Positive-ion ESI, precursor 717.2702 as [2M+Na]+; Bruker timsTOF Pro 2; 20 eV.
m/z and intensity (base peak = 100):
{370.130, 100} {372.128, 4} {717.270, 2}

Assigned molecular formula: C18H22ClN3O2
